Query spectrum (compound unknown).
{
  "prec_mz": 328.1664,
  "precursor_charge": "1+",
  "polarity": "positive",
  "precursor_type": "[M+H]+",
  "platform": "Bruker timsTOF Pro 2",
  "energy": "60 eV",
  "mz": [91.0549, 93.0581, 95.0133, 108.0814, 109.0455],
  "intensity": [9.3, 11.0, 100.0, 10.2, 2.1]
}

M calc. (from [M+H]+): 328.1664 - 1.0073 = 327.1591 Da
Mass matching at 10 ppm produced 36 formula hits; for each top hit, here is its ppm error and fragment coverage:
C13H24F3N3OS -0.3 ppm, 100%
C15H22FN3O4 -1.0 ppm, 100%
C18H21N3O3 +2.5 ppm, 98%
C11H18FN9O2 +7.3 ppm, 100%
C13H19F2N7O -8.5 ppm, 100%
Result: C18H21N3O3 (+2.5 ppm, RDBE 10). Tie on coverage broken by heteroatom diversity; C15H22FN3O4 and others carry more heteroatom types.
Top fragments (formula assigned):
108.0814 C7H10N+, loss of C11H12N2O3
95.0133 C5H3O2+, loss of C13H19N3O
93.0581 C6H7N+, loss of C12H15N2O3
91.0549 C7H7+, loss of C11H15N3O3
Best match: Cc1cccc(NC(=O)NC2CCN(C(=O)c3ccco3)CC2)c1 [C18H21N3O3]
